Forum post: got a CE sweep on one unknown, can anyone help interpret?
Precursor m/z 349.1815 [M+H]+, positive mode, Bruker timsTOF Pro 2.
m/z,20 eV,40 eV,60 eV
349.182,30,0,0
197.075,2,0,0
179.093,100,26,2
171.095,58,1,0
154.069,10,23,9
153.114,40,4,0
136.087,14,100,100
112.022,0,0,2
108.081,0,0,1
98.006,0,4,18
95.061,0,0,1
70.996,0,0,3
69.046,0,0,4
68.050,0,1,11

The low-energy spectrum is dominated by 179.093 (C8H11N4O+), the high-energy spectrum by 136.087 (C7H10N3+).
Fragments: 179.093 C8H11N4O+; 171.095 C8H15N2S+; 154.069 C8H12NS+; 153.114 C7H13N4+; 136.087 C7H10N3+; 98.006 C4H4NS+; 68.050 C4H6N+
Formula: C16H24N6OS
Smiles: Cc1nc2n(n1)CCCC2NC(=O)NCc1csc(C(C)(C)C)n1
